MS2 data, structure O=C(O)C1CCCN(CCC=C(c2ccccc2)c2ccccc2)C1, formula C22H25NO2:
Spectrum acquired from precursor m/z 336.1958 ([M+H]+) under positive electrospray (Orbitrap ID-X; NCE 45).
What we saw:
91.054 ... 60 C7H7+
128.062 ... 5 C10H8+
129.070 ... 100 C10H9+
142.086 ... 3 C7H12NO2+
168.102 ... 3
181.101 ... 2 C14H13+
